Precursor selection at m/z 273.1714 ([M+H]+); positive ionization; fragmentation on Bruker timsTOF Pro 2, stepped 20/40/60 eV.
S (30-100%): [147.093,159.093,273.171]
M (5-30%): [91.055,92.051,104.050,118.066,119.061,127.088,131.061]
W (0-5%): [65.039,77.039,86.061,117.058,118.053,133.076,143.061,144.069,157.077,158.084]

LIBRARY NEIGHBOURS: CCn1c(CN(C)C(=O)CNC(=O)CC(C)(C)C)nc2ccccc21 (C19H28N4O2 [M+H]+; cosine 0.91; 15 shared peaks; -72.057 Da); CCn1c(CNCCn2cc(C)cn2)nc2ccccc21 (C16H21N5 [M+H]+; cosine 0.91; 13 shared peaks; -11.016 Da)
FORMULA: C15H20N4O
DIAGNOSTIC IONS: 77.039 = phenyl
SMILES: CCn1c(CN2CC(NC(C)=O)C2)nc2ccccc21
